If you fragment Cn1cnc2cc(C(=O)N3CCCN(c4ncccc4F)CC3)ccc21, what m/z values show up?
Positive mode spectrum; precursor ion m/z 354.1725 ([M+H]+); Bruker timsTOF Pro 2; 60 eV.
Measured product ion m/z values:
m/z: 90.034 h: 8 / m/z: 104.050 h: 9 / m/z: 116.038 h: 14 / m/z: 131.061 h: 100 annotation: C8H7N2+ / m/z: 149.072 h: 2 / m/z: 159.059 h: 64
